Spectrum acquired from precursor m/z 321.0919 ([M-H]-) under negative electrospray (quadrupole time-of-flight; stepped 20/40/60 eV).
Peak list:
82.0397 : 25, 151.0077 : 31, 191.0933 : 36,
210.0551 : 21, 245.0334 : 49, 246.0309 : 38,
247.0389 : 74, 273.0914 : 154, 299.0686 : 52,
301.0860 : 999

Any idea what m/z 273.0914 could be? C14H14ClN4-
Which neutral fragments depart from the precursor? FH (hydrogen fluoride) to 301.0860
Which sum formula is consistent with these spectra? C15H16ClFN4O
IHD? 9
Substructure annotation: amide, benzene ring, piperidine, aryl fluoride, aryl chloride
Give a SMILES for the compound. Cc1nc(C2CCCCN2C(=O)c2cc(Cl)ccc2F)n[nH]1
